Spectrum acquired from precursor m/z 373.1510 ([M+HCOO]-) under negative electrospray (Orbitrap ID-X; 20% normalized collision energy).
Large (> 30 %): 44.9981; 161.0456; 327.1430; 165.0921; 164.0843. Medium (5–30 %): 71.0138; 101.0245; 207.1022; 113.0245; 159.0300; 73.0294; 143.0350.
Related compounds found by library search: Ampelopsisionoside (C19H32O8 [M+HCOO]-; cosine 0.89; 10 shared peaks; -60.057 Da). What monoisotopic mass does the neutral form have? 328.1522. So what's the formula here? C16H24O7. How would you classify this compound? Organooxygen compounds / Carbohydrates and carbohydrate conjugates. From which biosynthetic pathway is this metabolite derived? Terpenoids > Monoterpenoids. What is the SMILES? Cc1cc(O)c(C(C)C)cc1OC1OC(CO)C(O)C(O)C1O. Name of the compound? Zataroside B. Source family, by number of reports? Lamiaceae.
